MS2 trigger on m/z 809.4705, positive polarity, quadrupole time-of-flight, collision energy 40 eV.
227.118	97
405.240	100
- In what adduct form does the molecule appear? [2M+H]+
- Elemental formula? C23H28N6O
- Major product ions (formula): 405.240 C23H29N6O+; 227.118 C14H15N2O+
- Canonical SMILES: CC(C)c1c(C(=O)NC2CCN(c3ncccn3)CC2)cnn1Cc1ccccc1
